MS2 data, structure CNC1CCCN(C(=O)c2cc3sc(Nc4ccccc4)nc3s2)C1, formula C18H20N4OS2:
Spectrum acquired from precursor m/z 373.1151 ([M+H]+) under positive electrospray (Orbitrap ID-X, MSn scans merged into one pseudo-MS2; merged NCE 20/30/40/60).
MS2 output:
over 30%: 258.9994 136.0215. 5 to 30%: 100.9514 231.0046 95.9902 141.1020 104.0494 52.0182.
